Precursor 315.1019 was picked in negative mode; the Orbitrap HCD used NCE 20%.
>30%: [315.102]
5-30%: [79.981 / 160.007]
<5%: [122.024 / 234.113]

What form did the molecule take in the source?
[M-H]-
Theoretical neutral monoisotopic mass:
316.1093
Neutral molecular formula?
C13H20N2O5S
Anyone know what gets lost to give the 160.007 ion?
C8H13NO2
Total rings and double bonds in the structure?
5
Which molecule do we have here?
N-(4-ethyloxan-4-yl)-5-methyl-4-sulfamoylfuran-2-carboxamide
Structure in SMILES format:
CCC1(NC(=O)c2cc(S(N)(=O)=O)c(C)o2)CCOCC1
